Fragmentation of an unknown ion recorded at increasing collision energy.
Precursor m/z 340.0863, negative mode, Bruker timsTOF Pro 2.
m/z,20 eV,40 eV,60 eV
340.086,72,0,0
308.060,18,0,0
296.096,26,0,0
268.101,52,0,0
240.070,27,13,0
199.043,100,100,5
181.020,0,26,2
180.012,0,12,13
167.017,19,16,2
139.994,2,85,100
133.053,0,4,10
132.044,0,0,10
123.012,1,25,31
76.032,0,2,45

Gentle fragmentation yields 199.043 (C9H11O3S-) as the main ion, while stronger fragmentation makes 139.994 (C6H4O2S-) the main ion.
Question: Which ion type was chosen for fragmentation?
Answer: [M-H]-
Question: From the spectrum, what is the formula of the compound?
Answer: C15H19NO6S
Question: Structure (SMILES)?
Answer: COCCS(=O)(=O)c1ccc(C(=O)N2CCCC2C(=O)O)cc1
Question: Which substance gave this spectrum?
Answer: 1-[4-(2-methoxyethanesulfonyl)benzoyl]pyrrolidine-2-carboxylic acid
